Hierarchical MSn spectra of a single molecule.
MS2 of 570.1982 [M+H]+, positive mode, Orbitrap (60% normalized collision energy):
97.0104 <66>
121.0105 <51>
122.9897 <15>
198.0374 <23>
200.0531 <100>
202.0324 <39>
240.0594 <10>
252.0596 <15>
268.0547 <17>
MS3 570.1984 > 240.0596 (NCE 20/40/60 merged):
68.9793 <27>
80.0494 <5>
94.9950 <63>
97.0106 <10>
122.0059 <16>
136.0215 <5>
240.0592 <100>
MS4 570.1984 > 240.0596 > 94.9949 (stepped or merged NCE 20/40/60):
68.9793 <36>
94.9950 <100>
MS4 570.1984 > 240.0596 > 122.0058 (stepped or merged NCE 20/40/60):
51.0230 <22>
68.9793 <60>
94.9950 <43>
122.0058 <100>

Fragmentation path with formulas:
C31H32N5O2S2+ -(C18H22N2O2S)-> C13H10N3S+
What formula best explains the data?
C31H31N5O2S2
Class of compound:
Benzene and substituted derivatives / Anilides
Best-matching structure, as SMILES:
COCCCc1sc(-c2ccccc2)nc1C(=O)Nc1ccccc1-c1nc2cc(CN3CCCC3)cnc2s1
